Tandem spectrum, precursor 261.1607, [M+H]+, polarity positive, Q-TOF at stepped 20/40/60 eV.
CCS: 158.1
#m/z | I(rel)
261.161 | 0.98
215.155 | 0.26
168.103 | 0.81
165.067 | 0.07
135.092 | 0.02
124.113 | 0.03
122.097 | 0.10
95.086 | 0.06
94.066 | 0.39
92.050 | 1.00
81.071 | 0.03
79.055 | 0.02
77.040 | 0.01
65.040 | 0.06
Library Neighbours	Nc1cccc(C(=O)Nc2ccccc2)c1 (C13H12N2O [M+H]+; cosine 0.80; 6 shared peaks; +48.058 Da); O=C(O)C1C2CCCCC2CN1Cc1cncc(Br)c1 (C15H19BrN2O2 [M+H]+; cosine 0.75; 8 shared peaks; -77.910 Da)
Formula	C15H20N2O2
Smiles	C12CCCCC1N(Cc1cccnc1)C(C(=O)O)C2
